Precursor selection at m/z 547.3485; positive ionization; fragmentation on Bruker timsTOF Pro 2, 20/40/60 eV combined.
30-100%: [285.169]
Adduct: [2M+Na]+
Formula: C14H22N4O
Fragments: 285.169 C14H22N4NaO+
